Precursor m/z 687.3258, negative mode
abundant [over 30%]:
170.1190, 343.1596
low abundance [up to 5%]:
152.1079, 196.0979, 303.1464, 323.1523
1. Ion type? [2M-H]-
2. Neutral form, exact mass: 344.1660
3. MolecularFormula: C15H22F2N4O3
4. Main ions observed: 170.1190 C9H16NO2-
5. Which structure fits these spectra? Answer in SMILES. C(C)(NC(=O)Nc1cnn(C)c1C(F)F)C1CC(C(=O)O)C1(C)C
6. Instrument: Bruker timsTOF Pro 2
7. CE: 20/40/60 eV combined
8. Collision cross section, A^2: 258.9
